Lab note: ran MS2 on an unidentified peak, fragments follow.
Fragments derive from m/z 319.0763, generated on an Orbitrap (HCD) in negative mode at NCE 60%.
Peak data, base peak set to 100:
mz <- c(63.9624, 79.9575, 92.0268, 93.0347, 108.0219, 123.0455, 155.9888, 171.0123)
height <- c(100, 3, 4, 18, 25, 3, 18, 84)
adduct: [M-H]-
formula: C15H16N2O4S
name: 4-methoxy-N'-(2-methylbenzoyl)benzenesulfonohydrazide
smiles: N(NS(=O)(=O)c1ccc(OC)cc1)C(=O)c1ccccc1C
